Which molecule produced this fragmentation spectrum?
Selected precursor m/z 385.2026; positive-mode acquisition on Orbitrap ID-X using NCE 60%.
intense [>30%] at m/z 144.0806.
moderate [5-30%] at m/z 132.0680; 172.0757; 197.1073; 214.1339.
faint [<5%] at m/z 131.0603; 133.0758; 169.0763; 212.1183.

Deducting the [M+H]+ adduct from the precursor gives 385.2026 - 1.0073 = 384.1953 Da.
Formula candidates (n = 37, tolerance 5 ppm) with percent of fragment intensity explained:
C24H24N4O +0.8 ppm, 100%
C14H22F2N10O +1.9 ppm, 100%
C21H25FN4O2 -2.2 ppm, 100%
C19H24F4N4 +4.2 ppm, 94%
Tie-break: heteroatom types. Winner C24H24N4O (+0.8 ppm, RDBE 15); runner-up C14H22F2N10O needs more element kinds.
Observed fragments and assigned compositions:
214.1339 C13H16N3+, loss of C11H9NO
212.1183 C13H14N3+, loss of C11H11NO
197.1073 C13H13N2+, loss of C11H12N2O
172.0757 C11H10NO+, loss of C13H15N3
144.0806 C10H10N+, loss of C14H15N3O
Annotation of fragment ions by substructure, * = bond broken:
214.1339 *N1CCC(c2ccc3cccnc3n2)CC1
212.1183 *N1CCC(c2ccc3cccnc3n2)CC1
197.1073 *CCC(CC*)c1ccc2cccnc2n1
172.0757 *C(=O)Cc1cn(C)c2ccccc12
The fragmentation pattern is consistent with Cn1cc(CC(=O)N2CCC(c3ccc4cccnc4n3)CC2)c2ccccc21, formula C24H24N4O.
